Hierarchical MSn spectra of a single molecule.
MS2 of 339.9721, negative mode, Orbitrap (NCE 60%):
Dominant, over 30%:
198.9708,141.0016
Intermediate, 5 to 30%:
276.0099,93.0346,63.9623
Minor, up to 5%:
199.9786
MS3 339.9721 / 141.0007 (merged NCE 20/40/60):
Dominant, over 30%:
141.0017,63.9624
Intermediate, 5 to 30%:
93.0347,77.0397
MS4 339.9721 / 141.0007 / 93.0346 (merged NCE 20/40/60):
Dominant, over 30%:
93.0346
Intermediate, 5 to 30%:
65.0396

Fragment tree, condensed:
C13H8Cl2N3O2S-, minus C7H3Cl2N3 gives C6H5O2S-, minus OS gives C6H5O-
Question: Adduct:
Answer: [M-H]-
Question: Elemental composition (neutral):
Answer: C13H9Cl2N3O2S
Question: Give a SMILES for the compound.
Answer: c1(S(=O)(=O)Nc2nc3cc(Cl)c(Cl)cc3[nH]2)ccccc1
